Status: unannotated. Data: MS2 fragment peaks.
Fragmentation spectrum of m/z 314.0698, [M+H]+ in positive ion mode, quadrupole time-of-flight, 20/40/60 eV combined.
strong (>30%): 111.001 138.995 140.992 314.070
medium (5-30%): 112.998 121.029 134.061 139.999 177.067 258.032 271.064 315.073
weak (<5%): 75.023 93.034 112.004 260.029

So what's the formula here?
C16H12ClN3O2
Annotated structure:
c1(Cl)ccc(C(=O)Nc2ccc(-c3nnc(C)o3)cc2)cc1
